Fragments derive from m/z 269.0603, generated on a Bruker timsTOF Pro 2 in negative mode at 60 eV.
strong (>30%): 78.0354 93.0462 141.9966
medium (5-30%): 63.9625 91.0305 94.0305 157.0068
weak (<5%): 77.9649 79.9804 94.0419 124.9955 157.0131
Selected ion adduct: [M-H]-. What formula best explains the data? C11H14N2O4S. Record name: 1-(pyridine-3-sulfonyl)piperidine-3-carboxylic acid. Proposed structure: O=C(O)C1CCCN(S(=O)(=O)c2cccnc2)C1.
